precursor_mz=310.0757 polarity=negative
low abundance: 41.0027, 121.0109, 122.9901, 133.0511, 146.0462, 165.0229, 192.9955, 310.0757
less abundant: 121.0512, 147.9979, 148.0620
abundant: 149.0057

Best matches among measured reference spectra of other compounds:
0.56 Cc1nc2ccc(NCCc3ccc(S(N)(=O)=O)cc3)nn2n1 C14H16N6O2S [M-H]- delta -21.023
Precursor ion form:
[M-H]-
What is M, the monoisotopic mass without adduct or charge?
311.0841
From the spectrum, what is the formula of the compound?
C15H13N5OS
Product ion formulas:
149.0057 C8H5OS-; 148.0620 C6H6N5-; 121.0512 C5H5N4-; 121.0109 C7H5S-
Top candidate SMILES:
Cn1ncc2c(NCc3cc(-c4ccoc4)cs3)ncnc21
Instrument:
Orbitrap ID-X
Collision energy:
NCE 45
